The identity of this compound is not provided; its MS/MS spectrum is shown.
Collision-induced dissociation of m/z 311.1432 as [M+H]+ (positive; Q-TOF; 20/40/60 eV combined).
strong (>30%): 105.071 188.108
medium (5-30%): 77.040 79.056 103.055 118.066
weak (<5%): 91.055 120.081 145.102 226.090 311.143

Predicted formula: C15H22N2O3S
Which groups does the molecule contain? lactam, sulfonamide, benzene ring
Which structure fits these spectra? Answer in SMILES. CCCS(=O)(=O)NCc1ccccc1CN1CCCC1=O
